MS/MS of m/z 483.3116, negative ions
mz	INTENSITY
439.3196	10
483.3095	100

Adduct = [M-H]-
Neutral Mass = 484.3189
Candidate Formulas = C30H44O5 (0.0 ppm), C26H40F4N4 (-0.1 ppm), C24H50Cl2N2O3 (-2.0 ppm), C28H49FOS2 (-4.2 ppm), C18H42ClFN10O2 (+5.0 ppm); 41 CHNOPSFCl formulas within 5 ppm
Formula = C30H44O5
Fragments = 439.3196 C29H43O3-
Class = Lipids and lipid-like molecules > Prenol lipids > Triterpenoids
Name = (24E)-3-Oxolanosta-8,24-diene-21,26-dioic acid
Smiles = CC(=CCCC(C(=O)O)C1CCC2(C)C3=C(CCC12C)C1(C)CCC(=O)C(C)(C)C1CC3)C(=O)O
Instrument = Orbitrap ID-X
Collision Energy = 20% (normalized)
